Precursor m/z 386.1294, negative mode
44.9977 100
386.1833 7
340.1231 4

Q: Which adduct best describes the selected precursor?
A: [M+HCOO]-
Q: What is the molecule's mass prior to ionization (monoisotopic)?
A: 341.1310
Q: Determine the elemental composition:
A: C17H19N5OS
Q: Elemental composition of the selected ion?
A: C18H20N5O3S-
Q: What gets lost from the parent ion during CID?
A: CH2O2 (formic acid from the adduct) to 340.1231
Q: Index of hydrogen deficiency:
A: 11
Q: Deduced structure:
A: n1nc2ccc(SC(C)C)nn2c1CCNC(=O)c1ccccc1
Q: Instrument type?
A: Orbitrap ID-X
Q: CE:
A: stepped or merged NCE 20/30/60
